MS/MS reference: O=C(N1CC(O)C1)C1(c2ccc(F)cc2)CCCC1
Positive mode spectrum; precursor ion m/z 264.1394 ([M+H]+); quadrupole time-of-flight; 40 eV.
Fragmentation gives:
mz = 67.0545 95.0491 100.0397 102.0552 109.0452 123.0243 135.0605 140.1077 163.0922
intensity = 0.02 0.03 0.06 0.02 1.00 0.04 0.03 0.02 0.18
assignment = [C5H7+] [C6H7O+] [C4H6NO2+] [C4H8NO2+] [C7H6F+] - [C9H8F+] [C8H14NO+] [C11H12F+]
